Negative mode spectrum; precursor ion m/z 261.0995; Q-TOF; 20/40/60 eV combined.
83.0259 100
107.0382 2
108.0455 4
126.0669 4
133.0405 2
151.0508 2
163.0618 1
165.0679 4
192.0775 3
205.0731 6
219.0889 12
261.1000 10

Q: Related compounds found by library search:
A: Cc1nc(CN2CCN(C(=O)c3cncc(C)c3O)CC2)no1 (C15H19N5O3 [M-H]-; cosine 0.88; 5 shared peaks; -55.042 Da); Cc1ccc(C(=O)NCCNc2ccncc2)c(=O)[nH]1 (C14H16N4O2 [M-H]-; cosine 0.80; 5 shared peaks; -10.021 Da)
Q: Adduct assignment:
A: [M-H]-
Q: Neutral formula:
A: C12H14N4O3
Q: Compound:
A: 4-hydroxy-N,5-dimethyl-N-[(5-methyl-1,2,4-oxadiazol-3-yl)methyl]pyridine-3-carboxamide
Q: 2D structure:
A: Cc1nc(CN(C)C(=O)c2cncc(C)c2O)no1
